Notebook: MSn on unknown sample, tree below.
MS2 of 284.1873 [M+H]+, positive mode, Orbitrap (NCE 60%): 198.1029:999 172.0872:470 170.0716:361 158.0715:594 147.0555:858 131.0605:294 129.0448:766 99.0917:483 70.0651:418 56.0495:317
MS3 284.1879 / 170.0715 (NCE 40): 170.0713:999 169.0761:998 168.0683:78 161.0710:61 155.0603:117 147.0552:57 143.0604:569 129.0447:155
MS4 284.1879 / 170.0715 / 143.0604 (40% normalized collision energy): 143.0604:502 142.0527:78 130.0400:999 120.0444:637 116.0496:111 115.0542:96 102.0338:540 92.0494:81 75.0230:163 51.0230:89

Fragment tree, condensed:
C16H22N5+, minus C6H14N2 gives C10H8N3+, minus CHN gives C9H7N2+
{"formula": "C16H21N5", "smiles": "c1ccc2nc(N3CCC(N4CCNCC4)C3)cnc2c1"}
